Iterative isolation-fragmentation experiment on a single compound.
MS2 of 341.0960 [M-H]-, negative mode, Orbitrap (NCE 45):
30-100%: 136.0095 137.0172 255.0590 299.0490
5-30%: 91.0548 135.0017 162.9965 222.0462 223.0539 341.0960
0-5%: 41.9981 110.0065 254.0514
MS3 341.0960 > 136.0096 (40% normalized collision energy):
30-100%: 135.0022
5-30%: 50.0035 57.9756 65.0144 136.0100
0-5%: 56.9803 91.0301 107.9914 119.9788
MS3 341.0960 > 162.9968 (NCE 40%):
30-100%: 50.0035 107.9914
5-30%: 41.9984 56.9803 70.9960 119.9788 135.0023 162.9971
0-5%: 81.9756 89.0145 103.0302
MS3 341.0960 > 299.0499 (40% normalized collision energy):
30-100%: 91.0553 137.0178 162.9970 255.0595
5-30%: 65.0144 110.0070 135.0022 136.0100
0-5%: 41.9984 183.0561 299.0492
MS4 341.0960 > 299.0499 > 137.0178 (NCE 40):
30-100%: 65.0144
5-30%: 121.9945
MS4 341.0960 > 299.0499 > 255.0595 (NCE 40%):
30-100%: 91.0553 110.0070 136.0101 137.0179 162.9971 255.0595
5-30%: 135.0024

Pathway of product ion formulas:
C18H17N2O3S- -(C12H13O3)-> C6H4N2S-
C18H17N2O3S- -(C11H14O2)-> C7H3N2OS-
C18H17N2O3S- -(C3H6)-> C15H11N2O3S- -(C9H6O3)-> C6H5N2S-
C18H17N2O3S- -(C3H6)-> C15H11N2O3S- -(CO2)-> C14H11N2OS-
{"formula": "C18H18N2O3S", "smiles": "Cc1c(C(=O)OC(C)C)sc(NC(=O)Cc2ccccc2)c1C#N"}
